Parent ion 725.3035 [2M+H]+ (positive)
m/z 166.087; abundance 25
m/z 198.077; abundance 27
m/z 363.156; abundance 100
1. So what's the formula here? C18H22N2O6
2. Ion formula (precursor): C36H45N4O12+
3. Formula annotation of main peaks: 363.156 C18H23N2O6+; 198.077 C9H12NO4+; 166.087 C9H12NO2+
4. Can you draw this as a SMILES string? COc1ccc(N2CC(C(=O)N3CCC(C(=O)O)C3)CC2=O)cc1OC
5. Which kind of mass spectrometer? Bruker timsTOF Pro 2
6. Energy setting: 40 eV
7. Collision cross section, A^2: 261.3
